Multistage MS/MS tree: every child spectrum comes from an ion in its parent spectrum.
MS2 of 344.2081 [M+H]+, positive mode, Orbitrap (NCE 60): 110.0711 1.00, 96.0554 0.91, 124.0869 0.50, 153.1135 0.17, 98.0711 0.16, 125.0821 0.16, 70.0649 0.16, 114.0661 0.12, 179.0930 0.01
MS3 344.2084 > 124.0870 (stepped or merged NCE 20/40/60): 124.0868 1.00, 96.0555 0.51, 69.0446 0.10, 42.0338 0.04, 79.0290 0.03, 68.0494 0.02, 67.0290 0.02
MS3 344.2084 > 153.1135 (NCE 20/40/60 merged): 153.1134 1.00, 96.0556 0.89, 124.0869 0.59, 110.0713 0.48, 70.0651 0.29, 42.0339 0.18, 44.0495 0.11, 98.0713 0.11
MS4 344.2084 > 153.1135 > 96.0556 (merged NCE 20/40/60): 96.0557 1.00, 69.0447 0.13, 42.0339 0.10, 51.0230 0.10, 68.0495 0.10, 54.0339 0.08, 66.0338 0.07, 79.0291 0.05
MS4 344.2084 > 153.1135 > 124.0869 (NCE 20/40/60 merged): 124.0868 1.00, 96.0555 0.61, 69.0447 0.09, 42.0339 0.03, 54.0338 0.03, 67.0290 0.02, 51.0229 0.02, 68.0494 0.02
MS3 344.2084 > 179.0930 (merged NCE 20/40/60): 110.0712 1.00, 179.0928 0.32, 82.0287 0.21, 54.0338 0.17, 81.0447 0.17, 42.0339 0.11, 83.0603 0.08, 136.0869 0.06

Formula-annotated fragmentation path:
C18H26N5O2+ -(C12H16N2O2)-> C6H10N3+
C18H26N5O2+ -(C11H13NO2)-> C7H13N4+ -(C3H7N)-> C4H6N3+
C18H26N5O2+ -(C11H13NO2)-> C7H13N4+ -(CH3N)-> C6H10N3+
C18H26N5O2+ -(C10H15NO)-> C8H11N4O+
Question: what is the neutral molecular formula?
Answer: C18H25N5O2
Question: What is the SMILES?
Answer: CCC(C)Oc1ccc(NC(=O)N2CCCn3nc(N)cc3C2)cc1
